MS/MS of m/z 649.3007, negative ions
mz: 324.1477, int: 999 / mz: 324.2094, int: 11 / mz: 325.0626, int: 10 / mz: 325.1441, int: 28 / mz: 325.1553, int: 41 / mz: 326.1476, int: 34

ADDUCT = [2M-H]-
FORMULA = C17H19N5O2
INSTRUMENT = Bruker timsTOF Pro 2
COLLISION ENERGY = stepped 20/40/60 eV
CCS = 261.1
